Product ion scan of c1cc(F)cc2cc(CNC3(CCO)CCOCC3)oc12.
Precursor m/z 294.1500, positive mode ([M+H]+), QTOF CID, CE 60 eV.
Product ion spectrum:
s, >30%:
101.039 [C8H5+]	149.040 [C9H6FO+]
m, 5-30%:
75.023	77.039 [C6H5+]	79.054 [C6H7+]	81.070 [C6H9+]	91.054 [C7H7+]	121.045 [C8H6F+]
w, <5%:
74.016	95.029	123.024	129.034 [C9H5O+]
Collision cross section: 169.6
